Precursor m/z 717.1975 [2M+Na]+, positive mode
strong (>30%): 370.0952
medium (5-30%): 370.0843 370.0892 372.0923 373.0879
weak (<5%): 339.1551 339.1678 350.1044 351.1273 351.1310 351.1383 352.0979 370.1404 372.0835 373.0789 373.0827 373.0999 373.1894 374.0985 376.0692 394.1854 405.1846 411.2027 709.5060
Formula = C17H18ClN3O3
Instrument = Bruker timsTOF Pro 2
Collision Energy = 40 eV
Ccs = 258.5
